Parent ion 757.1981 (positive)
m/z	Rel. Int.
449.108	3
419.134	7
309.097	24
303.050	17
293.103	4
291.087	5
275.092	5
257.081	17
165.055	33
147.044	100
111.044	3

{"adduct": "[M+H]+", "formula": "C36H36O18", "precursor_ion": "C36H37O18+", "diagnostic_ions": "147.044 = coumaroyl acylium", "class": "Phenylpropanoids and polyketides > Flavonoids", "smiles": "CC1OC(Oc2c(-c3ccc(O)c(O)c3)oc3cc(O)cc(O)c3c2=O)C(OC2OC(COC(=O)C=Cc3ccc(O)cc3)C(O)C(O)C2O)C(O)C1O", "name": "Quercetin 3-O-[2''-O-(6'''-O-p-coumaroyl)-b-D-glucopyranosyl]-a-L-rhamnopyranoside", "reported_from": "Ginkgo biloba", "instrument": "Orbitrap ID-X", "collision_energy": "NCE 15%"}
